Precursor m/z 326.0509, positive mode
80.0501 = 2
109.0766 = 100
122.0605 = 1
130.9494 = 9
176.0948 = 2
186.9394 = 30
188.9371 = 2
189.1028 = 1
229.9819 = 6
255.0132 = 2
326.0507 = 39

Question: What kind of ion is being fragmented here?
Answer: [M+H]+
Question: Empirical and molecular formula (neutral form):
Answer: C13H16BrN3O2
Question: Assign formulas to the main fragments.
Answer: 186.9394 C6H4BrO2+; 130.9494 C4H4Br+; 109.0766 C6H9N2+
Question: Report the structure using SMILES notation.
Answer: Cc1cc(C(=O)N(C)Cc2cnn(C)c2C)oc1Br
Question: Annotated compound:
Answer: 5-bromo-N-[(1,5-dimethyl-1H-pyrazol-4-yl)methyl]-N,4-dimethylfuran-2-carboxamide
Question: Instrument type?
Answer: Bruker timsTOF Pro 2
Question: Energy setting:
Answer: stepped 20/40/60 eV
